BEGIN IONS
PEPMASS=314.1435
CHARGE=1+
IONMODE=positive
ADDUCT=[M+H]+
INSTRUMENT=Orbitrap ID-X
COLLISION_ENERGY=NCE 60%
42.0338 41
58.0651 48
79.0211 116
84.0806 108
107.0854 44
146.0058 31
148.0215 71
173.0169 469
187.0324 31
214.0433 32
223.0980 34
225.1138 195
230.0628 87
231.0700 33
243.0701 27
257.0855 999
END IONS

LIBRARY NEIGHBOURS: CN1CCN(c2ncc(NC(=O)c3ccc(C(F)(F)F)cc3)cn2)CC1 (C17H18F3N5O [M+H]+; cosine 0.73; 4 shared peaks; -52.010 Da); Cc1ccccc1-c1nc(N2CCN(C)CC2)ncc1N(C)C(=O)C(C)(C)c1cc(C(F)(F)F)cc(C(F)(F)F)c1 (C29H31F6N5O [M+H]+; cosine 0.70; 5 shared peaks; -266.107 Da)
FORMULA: C16H19N5S
CLASS: Piperazines
GROUPS: tertiary amine; aniline nitrogen; benzene ring; piperazine; pyrimidine
SMILES: Cc1nc(N2CCN(C)CC2)nc2c1Nc1ccccc1S2
